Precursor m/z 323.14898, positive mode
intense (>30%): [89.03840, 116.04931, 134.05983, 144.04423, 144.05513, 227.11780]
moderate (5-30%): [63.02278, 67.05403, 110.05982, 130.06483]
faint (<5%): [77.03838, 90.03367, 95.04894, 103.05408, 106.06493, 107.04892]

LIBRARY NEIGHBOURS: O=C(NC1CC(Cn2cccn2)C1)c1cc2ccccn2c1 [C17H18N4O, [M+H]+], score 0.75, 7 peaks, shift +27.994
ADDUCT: [M+H]+
NEUTRAL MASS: 322.1430
FORMULA: C18H18N4O2
FRAGMENTS: 227.11780 C14H15N2O+, 144.05513 C8H6N3+, 144.04423 C9H6NO+, 134.05983 C8H8NO+, 116.04931 C8H6N+
DIAGNOSTIC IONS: 77.03838 = phenyl
SMILES: c1(C(=O)N2CCC(Oc3cccnn3)CC2)ccc2[nH]ccc2c1
INSTRUMENT: Orbitrap ID-X, MSn scans merged into one pseudo-MS2
COLLISION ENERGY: merged NCE 15/20/40/60
